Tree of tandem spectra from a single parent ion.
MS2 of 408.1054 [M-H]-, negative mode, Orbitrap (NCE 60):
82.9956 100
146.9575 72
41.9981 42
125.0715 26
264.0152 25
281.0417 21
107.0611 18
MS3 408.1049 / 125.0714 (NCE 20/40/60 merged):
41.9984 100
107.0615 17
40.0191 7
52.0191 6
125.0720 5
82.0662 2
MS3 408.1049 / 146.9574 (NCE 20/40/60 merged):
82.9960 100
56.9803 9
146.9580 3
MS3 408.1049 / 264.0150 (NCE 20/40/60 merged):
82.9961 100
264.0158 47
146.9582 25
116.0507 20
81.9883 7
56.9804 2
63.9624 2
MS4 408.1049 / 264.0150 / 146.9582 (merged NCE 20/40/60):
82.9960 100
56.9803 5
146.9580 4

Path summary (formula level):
C18H22N3O4S2-, minus C12H13NO3S2 gives C6H9N2O-
C18H22N3O4S2-, minus C14H19N3O2 gives C4H3O2S2-
C18H22N3O4S2-, minus C6H12N2O2 gives C12H10NO2S2-, minus C8H7N gives C4H3O2S2-
FORMULA	C18H23N3O4S2
SMILES	CC(NC(=O)CCCCC(N)=O)c1ccccc1NS(=O)(=O)c1cccs1
